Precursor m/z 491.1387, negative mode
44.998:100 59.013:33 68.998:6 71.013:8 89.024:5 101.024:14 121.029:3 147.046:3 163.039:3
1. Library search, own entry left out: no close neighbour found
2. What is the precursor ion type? [M+HCOO]-
3. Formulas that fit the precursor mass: C18H33Cl2FN2OS2 (+2.1 ppm), C15H30N2O9S2 (+2.7 ppm), C13H24F6N4O4S (-3.9 ppm), C19H26O12 (-4.3 ppm); 135 CHNOPSFCl formulas within 5 ppm
4. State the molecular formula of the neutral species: C19H26O12
5. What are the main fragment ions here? 101.024 C4H5O3-, 71.013 C3H3O2-, 68.998 C3HO2-, 59.013 C2H3O2-, 44.998 CHO2-
6. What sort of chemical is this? Lipids and lipid-like molecules > Prenol lipids > Terpene glycosides
7. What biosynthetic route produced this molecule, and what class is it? Terpenoids; Monoterpenoids; Iridoids monoterpenoids
8. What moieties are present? ester; alcohol; methoxy; glycoside
9. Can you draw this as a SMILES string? C1(OC2OC(CO)C(O)C(O)C2O)OC=C(C(=O)OC)C2C(O)C=C(COC(C)=O)C12
10. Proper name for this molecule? Daphylloside
11. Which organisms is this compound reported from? Galium mollugo, Oldenlandia herbacea and others
12. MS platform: Orbitrap ID-X
13. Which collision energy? NCE 60
